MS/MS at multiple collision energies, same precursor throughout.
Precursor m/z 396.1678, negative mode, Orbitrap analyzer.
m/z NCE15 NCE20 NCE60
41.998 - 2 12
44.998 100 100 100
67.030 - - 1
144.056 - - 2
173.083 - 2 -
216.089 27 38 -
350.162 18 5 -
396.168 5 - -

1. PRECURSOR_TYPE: [M+HCOO]-
2. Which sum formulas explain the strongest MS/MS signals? 350.162 C19H20N5O2-; 216.089 C10H10N5O-; 41.998 CNO-
3. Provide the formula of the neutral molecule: C19H21N5O2
4. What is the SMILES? COc1cccc(CCNC(=O)NCc2ccc(-n3ccnc3)nc2)c1
